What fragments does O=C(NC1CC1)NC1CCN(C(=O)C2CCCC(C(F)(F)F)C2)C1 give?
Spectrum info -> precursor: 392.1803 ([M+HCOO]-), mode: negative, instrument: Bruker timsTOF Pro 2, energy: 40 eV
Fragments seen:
111.056 (137, C5H7N2O-), 154.067 (79, C8H9FNO-), 194.080 (768, C8H11F3NO-), 208.096 (375, C9H13F3NO-), 263.138 (999, C12H18F3N2O-), 269.109 (85), 289.114 (161), 346.177 (162, C16H23F3N3O2-)
Ion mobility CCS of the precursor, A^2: 193.6
